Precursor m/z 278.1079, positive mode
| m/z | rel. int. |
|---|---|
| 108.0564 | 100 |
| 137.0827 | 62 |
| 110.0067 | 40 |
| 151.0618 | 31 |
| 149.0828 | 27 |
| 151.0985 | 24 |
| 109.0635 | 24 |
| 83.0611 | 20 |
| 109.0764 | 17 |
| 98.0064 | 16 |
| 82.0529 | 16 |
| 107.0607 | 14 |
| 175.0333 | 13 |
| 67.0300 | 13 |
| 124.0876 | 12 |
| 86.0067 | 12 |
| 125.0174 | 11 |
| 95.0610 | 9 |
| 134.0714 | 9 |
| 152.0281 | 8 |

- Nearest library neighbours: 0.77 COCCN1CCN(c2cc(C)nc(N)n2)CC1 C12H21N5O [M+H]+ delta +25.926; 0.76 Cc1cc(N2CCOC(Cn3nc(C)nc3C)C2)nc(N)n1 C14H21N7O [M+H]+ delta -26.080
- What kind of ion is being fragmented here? [M+H]+
- Which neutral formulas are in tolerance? C12H15N5OS (+3.2 ppm), C17H12FN3 (-3.3 ppm), C11H17ClFN3O2 (+4.7 ppm), C10H17FN3O3P (+5.3 ppm), C13H16N3O2P (+9.4 ppm); 26 CHNOPSFCl formulas within 10 ppm
- What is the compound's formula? C12H15N5OS
- MS2 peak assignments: 137.0827 C6H9N4+, 110.0067 C5H4NS+, 108.0564 C5H6N3+
- Report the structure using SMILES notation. Cc1cc(N2CCOC(c3nccs3)C2)nc(N)n1
- Instrument: Bruker timsTOF Pro 2
- Collision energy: 60 eV
- CCS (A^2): 160.7
